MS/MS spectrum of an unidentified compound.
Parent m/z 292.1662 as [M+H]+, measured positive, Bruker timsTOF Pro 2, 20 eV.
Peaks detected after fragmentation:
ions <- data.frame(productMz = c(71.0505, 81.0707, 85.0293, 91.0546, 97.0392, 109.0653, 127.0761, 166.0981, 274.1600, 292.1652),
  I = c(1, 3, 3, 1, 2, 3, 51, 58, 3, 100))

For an [M+H]+ ion, the uncharged species has mass 292.1662 - 1.0073 = 291.1589 Da.
Exam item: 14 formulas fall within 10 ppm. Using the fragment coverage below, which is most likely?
C12H22FN3O4 -1.8 ppm, 97%
C15H21N3O3 +2.2 ppm, 98%
C9H22N7O2P +5.7 ppm, 98%
C8H18FN9O2 +7.5 ppm, 98%
Result: C15H21N3O3 (+2.2 ppm, RDBE 7). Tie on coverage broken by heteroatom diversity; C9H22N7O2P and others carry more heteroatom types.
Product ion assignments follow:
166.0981 C8H12N3O+, loss of C7H10O2
127.0761 C7H11O2+, loss of C8H11N3O
85.0293 C4H5O2+, loss of C11H17N3O
Parts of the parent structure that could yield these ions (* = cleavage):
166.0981 *N1CCCC1c1ccc(O)nn1
127.0761 *C(=O)CCC1CCCO1
Everything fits c1(C2CCCN2C(=O)CCC2CCCO2)ccc(O)nn1, a C15H21N3O3 molecule.
